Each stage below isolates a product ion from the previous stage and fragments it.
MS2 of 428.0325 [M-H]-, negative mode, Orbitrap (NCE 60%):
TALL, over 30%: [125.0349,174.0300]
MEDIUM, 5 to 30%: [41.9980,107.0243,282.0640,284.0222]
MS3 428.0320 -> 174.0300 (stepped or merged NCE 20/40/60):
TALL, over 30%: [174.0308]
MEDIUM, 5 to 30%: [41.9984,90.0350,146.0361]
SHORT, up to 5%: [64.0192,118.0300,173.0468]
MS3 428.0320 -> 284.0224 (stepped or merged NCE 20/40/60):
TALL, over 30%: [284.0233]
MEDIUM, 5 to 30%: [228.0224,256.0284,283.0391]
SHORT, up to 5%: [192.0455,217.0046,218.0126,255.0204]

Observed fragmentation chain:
C19H12Cl2N5O3- -(C11H8Cl2N2O)-> C8H4N3O2-
C19H12Cl2N5O3- -(C5H5ClN2O)-> C14H7ClN3O2-
1. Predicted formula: C19H13Cl2N5O3
2. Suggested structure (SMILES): Cc1cc(=O)nc(-n2nc(-c3ccco3)cc2NC(=O)c2ccc(Cl)cc2Cl)[nH]1
